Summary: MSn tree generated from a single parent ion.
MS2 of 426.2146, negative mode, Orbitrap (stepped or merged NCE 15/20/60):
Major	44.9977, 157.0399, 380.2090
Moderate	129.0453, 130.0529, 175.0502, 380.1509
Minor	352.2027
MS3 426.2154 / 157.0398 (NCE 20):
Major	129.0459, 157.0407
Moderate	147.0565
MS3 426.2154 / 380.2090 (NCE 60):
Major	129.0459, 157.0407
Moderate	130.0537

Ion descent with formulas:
C22H28N5O4-, minus CH2O2 gives C21H26N5O2-
Question: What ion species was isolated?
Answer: [M+HCOO]-
Question: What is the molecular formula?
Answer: C21H27N5O2
Question: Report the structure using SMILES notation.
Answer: CC1(C)CN(C(=O)Cc2ccc(-n3cnnn3)cc2)CC2(CC3CCC2C3)O1
